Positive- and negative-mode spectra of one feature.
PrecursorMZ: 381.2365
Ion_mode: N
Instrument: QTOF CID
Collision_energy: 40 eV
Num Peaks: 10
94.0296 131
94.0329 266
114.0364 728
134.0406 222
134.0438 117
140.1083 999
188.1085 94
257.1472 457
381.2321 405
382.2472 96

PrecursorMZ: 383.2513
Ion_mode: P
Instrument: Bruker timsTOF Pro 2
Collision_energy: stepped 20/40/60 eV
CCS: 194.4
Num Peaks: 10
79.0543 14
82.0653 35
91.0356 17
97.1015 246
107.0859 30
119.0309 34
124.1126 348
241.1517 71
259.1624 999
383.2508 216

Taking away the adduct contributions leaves 382.2438 from 381.2365 as [M-H]-; 382.2440 from 383.2513 as [M+H]+.
formula: C21H32F2N2O2
fragments: from the [M-H]- precursor, 257.1472 C13H19F2N2O-, 188.1085 C12H14NO-, 140.1083 C8H14NO-, 114.0364 C5H5FNO-, 94.0296 C5H4NO-
smiles: CC(C(=O)N1CCCCC12CC(NC(=O)C1(C(F)F)CC1)C2)C1CCCC1
